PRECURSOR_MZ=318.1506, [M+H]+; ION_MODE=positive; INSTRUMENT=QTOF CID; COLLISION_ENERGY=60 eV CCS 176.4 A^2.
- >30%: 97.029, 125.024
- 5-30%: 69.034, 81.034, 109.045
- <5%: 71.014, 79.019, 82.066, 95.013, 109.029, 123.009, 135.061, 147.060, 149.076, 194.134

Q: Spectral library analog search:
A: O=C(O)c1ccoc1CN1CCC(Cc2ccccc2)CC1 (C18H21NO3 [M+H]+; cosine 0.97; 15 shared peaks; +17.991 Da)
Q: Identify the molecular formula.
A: C18H20FNO3
Q: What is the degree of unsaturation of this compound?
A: 9
Q: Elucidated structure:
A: O=C(O)c1ccoc1CN1CCC(Cc2cccc(F)c2)CC1
